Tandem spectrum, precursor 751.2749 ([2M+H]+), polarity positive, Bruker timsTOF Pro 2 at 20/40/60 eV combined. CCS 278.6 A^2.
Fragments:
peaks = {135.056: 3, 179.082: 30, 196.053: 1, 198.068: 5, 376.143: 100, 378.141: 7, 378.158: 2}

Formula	C19H22ClN3O3
Groups	amide; methoxy; benzene ring; pyrazole; aryl chloride
Smiles	COc1cc2c(cc1Cl)CN(C(=O)c1n[nH]c3c1CC(C)OC3C)CC2
